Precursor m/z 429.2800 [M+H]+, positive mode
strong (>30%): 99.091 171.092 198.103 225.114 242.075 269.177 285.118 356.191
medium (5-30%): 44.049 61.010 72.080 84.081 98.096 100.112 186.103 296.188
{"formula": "C23H36N6S", "fragments": "356.191 C19H26N5S+; 269.177 C16H21N4+; 242.075 C13H12N3S+; 198.103 C12H12N3+; 171.092 C11H11N2+", "neutral_losses": "C4H11N (diethylamine) to 356.191", "class": "Piperazines", "groups": "tertiary amine; aniline nitrogen; benzene ring; pyridine; piperazine", "smiles": "N(CC)(CC)CCNC(=S)Nc1ccc2nc(N3CCN(CC)CC3)cc(C)c2c1", "name": "D-I03", "instrument": "Orbitrap ID-X", "collision_energy": "NCE 60"}
